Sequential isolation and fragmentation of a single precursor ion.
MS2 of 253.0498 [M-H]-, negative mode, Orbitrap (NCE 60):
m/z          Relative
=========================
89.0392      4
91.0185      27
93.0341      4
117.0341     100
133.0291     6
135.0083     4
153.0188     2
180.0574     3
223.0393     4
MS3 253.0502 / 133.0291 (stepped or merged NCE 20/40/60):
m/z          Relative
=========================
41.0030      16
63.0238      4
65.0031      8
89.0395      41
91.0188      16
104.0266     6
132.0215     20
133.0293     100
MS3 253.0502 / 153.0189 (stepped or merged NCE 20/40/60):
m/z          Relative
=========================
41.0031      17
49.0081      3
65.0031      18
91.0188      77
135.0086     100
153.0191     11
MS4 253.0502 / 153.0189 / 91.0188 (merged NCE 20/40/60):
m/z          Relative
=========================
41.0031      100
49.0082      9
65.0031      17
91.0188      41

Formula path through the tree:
C15H9O4-, minus C7H4O2 gives C8H5O2-
Which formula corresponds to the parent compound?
C15H10O4
Proposed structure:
c1c(-c2ccc(O)cc2)oc2cc(O)ccc2c1=O
What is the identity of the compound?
7,4'-Dihydroxyflavone
Which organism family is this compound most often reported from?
Fabaceae
